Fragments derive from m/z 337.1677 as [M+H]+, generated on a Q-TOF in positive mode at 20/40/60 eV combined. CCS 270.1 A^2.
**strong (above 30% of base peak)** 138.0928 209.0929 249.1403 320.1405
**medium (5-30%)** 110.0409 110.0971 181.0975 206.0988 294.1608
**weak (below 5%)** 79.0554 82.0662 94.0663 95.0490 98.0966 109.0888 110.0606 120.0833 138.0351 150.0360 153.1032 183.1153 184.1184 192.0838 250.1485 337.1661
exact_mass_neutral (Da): 336.1598
Precursor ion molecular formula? C16H22FN4O3+
Determine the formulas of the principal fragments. 320.1405 C16H19FN3O3+; 249.1403 C14H18FN2O+; 209.0929 C10H13N2O3+; 181.0975 C9H13N2O2+; 110.0971 C7H12N+
Fragment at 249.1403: C14H18FN2O+
Annotated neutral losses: H3N (ammonia) to 320.1405
Write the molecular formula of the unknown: C16H21FN4O3
Total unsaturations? 8
Which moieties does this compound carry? amide, tertiary amine, urea, benzene ring, piperidine, aryl fluoride
Report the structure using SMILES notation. CC(C(=O)NC(N)=O)N1CCC(C(=O)Nc2ccc(F)cc2)CC1
